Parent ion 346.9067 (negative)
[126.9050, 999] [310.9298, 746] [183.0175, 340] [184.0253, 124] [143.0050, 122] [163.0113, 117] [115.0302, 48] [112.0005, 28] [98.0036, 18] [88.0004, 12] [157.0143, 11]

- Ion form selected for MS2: [M+Cl]-
- Which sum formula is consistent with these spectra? C8H4F3IN2
- Which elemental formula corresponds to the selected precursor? C8H4ClF3IN2-
- Losses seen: ClH (hydrogen chloride) to 310.9298
- Fingerprint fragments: 126.9050 = iodide
- Please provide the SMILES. FC(F)(F)c1ccc2c(I)[nH]nc2c1
- Instrument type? Orbitrap ID-X, MSn scans merged into one pseudo-MS2
- Energy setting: stepped or merged NCE 15/20/40/60
